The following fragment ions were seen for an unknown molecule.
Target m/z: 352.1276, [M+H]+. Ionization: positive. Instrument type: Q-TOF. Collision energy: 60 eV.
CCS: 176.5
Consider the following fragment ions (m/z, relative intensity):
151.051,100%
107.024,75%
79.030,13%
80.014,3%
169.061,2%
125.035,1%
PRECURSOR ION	C17H17F3N3O2+
FRAGMENTS	151.051 C7H7N2O2+; 107.024 C5H3N2O+
FORMULA	C17H16F3N3O2
GROUPS	amide, benzene ring, imidazole, trifluoromethyl
SMILES	O=C(c1cn2c(n1)COCC2)N1CCc2cccc(C(F)(F)F)c2C1
NAME	2-{5H,6H,8H-imidazo[2,1-c][1,4]oxazine-2-carbonyl}-8-(trifluoromethyl)-1,2,3,4-tetrahydroisoquinoline
